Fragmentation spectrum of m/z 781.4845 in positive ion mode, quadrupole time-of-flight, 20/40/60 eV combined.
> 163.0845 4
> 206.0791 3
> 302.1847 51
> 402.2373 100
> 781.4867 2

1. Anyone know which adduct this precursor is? [2M+Na]+
2. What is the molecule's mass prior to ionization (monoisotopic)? 379.2471
3. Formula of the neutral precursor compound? C20H33N3O4
4. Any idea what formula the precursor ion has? C40H66N6NaO8+
5. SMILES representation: Cc1noc(C)c1CN(C)C(=O)C1(NC(=O)OC(C)(C)C)CCC(C)CC1
